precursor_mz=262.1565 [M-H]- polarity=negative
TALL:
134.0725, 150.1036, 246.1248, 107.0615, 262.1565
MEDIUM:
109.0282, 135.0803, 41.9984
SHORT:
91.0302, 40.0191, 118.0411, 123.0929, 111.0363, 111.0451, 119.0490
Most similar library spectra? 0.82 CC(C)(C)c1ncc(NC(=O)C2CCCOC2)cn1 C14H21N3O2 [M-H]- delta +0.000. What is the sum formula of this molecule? C14H21N3O2. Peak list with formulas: 246.1248 C13H16N3O2-, 150.1036 C8H12N3-, 135.0803 C7H9N3-, 134.0725 C7H8N3-, 41.9984 CNO-, 40.0191 C2H2N-. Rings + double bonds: 6. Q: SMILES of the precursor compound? c1(NC(=O)C2CCOCC2)cnc(C(C)(C)C)nc1. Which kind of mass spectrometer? Orbitrap ID-X, MSn scans merged into one pseudo-MS2. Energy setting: stepped or merged NCE 20/40/45/60.
